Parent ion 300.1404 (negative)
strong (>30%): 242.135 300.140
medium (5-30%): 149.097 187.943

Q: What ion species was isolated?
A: [M-H]-
Q: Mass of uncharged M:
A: 301.1478
Q: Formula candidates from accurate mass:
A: C18H20FNO2 (-0.4 ppm), C9H22F2N5O2P (-0.8 ppm), C8H18F3N7O2 (+0.9 ppm), C21H19NO (+3.4 ppm); 14 CHNOPSFCl formulas within 5 ppm
Q: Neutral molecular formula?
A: C18H20FNO2
Q: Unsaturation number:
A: 9
Q: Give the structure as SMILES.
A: CC(C)(C)c1ccc(COC(=O)Nc2ccc(F)cc2)cc1
Q: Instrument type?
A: Orbitrap ID-X
Q: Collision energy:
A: NCE 20
